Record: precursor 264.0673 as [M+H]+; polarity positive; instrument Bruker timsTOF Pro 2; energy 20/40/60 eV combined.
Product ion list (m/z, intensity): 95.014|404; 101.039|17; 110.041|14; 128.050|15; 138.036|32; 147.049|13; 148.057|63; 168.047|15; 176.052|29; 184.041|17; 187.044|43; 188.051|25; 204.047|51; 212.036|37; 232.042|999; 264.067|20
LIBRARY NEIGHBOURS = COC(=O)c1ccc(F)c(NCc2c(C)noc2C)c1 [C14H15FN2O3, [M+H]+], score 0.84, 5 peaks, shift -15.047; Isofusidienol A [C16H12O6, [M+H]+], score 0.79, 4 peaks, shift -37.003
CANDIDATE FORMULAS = C6H16ClFN3O3P (-0.6 ppm), C7H16Cl2FN3O2 (-1.3 ppm), C7H14N5O2PS (-2.1 ppm), C13H10FNO4 (+2.4 ppm); 26 CHNOPSFCl formulas within 10 ppm
FORMULA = C13H10FNO4
SMILES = COC(=O)c1ccc(F)c(NC(=O)c2ccoc2)c1
